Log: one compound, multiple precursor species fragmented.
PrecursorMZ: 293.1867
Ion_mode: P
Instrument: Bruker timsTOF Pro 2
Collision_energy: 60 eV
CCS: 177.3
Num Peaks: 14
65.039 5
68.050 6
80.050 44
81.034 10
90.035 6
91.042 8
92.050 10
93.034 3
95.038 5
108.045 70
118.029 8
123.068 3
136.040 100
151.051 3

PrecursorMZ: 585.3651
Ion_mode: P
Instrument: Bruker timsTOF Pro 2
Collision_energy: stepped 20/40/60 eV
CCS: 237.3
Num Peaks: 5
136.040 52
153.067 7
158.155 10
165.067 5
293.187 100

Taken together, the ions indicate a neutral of 292.1794 from 293.1867 as [M+H]+; 292.1789 from 585.3651 as [2M+H]+.
Formula	C16H24N2O3
Fragments	from the [M+H]+ precursor, 136.040 C7H6NO2+, 108.045 C6H6NO+, 92.050 C6H6N+, 81.034 C5H5O+, 80.050 C5H6N+
Smiles	Cc1cc(=O)[nH]cc1C(=O)NCC1CCOC1C(C)(C)C
